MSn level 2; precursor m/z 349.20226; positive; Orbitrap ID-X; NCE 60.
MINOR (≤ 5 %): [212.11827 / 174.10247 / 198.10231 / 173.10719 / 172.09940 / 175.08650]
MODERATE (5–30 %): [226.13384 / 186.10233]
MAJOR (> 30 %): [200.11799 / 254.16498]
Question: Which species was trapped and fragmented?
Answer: [M+H]+
Question: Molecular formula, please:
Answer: C21H24N4O
Question: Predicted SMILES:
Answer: n1c(N2CCCC(COc3ccncc3)C2)ccc2c(C)cc(C)nc12
